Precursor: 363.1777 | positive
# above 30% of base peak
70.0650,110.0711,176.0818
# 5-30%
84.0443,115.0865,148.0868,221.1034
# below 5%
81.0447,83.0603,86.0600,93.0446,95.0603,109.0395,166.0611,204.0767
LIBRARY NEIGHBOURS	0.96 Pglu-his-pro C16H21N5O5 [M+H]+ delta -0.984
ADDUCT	[M+H]+
NEUTRAL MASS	362.1703
FORMULA	C16H22N6O4
PRECURSOR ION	C16H23N6O4+
FRAGMENTS	221.1034 C10H13N4O2+, 176.0818 C9H10N3O+, 148.0868 C8H10N3+, 115.0865 C5H11N2O+, 110.0711 C5H8N3+, 84.0443 C4H6NO+, 83.0603 C4H7N2+, 70.0650 C4H8N+
DIAGNOSTIC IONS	110.0711 = histidine immonium; 70.0650 = pyrrolinium (proline/pyrrolidine immonium)
RDBE	9
NP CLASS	Amino acids and Peptides; Small peptides; Tripeptides
GROUPS	amide, lactam, pyrrolidine, imidazole
NAME	protirelin
SMILES	NC(=O)C1CCCN1C(=O)C(Cc1cnc[nH]1)NC(=O)C1CCC(=O)N1
INSTRUMENT	Orbitrap ID-X
COLLISION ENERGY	60% (normalized)
